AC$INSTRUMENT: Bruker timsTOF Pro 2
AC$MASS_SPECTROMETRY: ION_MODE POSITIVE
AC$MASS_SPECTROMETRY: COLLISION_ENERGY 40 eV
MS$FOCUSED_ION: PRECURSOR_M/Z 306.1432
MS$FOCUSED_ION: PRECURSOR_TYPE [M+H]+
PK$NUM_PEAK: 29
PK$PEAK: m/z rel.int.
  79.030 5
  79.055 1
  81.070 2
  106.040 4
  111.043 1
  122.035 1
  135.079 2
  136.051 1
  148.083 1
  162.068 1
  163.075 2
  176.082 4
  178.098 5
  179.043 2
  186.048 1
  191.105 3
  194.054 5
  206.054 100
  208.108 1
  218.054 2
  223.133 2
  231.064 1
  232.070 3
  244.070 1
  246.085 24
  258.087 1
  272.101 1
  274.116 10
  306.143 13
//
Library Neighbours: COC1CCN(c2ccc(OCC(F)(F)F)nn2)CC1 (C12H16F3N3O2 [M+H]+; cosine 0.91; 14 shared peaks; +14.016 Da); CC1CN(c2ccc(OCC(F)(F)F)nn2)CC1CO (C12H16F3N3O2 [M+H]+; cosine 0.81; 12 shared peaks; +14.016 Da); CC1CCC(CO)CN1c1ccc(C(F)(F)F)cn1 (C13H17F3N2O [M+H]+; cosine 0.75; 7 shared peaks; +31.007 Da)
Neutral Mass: 305.1351
Candidate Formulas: C9H20N7O3P (-2.0 ppm), C13H18F3N3O2 (+2.7 ppm), C8H21F2N5O3S (+8.5 ppm); 24 CHNOPSFCl formulas within 10 ppm
Formula: C13H18F3N3O2
Neutral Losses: CH4O (methanol) to 274.116
Smiles: COCC1(C)CCN(c2ccc(OCC(F)(F)F)nn2)C1
